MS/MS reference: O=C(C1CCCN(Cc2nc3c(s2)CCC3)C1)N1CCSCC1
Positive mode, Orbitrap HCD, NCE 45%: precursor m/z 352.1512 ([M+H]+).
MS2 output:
(104.0527 0.03) (112.0756 0.07) (116.0527 0.02) (126.0912 0.03) (138.0371 1.00) (215.1214 0.18) (227.1214 0.54) (352.1512 0.05)
